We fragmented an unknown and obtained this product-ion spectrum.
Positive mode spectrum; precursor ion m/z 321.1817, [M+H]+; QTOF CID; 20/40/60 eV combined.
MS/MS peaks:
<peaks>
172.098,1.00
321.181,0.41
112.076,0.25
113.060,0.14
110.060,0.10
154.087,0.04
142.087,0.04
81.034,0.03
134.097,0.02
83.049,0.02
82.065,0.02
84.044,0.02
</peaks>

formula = C17H24N2O4
smiles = CCc1cccc(NC(=O)CN2CCC(O)(C(=O)OC)CC2)c1
